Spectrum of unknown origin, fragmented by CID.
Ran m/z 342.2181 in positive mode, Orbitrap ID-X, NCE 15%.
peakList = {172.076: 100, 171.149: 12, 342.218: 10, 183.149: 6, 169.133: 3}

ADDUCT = [M+H]+
NEUTRAL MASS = 341.2103
PRECURSOR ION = C20H28N3O2+
FRAGMENTS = 183.149 C10H19N2O+, 172.076 C11H10NO+, 171.149 C9H19N2O+, 169.133 C9H17N2O+
FORMULA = C20H27N3O2
RDBE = 9
GROUPS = tertiary amine; benzene ring; piperazine
SMILES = Cc1nc(-c2ccccc2)oc1CN1CCN(CC2CCCO2)CC1
